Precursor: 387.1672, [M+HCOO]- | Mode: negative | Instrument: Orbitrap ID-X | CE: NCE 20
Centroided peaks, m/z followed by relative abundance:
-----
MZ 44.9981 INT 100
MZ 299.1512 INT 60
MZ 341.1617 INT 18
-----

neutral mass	342.1692
formula	C18H22N4O3
groups	amide; methoxy; benzene ring; pyrazole
smiles	C(=O)(NCc1cnn(CCOC)c1)C1Cc2ccccc2N1C(C)=O
